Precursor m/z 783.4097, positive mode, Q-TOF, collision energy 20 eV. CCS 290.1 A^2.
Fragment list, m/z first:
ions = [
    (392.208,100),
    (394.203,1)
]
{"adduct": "[2M+H]+", "formula": "C22H25N5O2"}
